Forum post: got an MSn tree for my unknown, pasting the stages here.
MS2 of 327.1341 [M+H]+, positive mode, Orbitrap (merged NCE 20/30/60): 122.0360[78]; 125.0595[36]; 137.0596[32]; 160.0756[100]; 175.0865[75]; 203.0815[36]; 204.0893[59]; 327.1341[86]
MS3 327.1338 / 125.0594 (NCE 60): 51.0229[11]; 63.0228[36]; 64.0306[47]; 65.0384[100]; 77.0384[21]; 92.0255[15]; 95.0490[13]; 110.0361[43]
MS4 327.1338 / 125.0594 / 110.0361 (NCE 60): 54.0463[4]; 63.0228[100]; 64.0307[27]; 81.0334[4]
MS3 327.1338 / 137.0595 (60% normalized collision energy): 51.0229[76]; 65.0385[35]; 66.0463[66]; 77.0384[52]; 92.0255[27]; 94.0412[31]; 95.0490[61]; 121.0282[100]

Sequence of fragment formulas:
C18H19N2O4+, minus C11H10N2O2 gives C7H9O2+, minus CH3 gives C6H6O2+
C18H19N2O4+, minus C10H10N2O2 gives C8H9O2+
formula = C18H18N2O4
smiles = COc1ccccc1OCC(=O)Nc1ccc2c(c1)CC(=O)N2C
